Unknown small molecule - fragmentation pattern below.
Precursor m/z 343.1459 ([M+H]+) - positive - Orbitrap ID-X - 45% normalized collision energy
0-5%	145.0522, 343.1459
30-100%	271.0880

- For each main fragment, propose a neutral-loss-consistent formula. 271.0880 C15H12FN2O2+, 145.0522 C9H7NO+
- So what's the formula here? C19H19FN2O3
- Identify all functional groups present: alcohol, aniline nitrogen, benzene ring, pyridine, aryl fluoride
- Molecule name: 1-((4-(4-amino-2-fluorophenoxy)quinolin-7-yl)oxy)-2-methylpropan-2-ol
- SMILES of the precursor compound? OC(C)(C)COc1ccc2c(Oc3ccc(N)cc3F)ccnc2c1
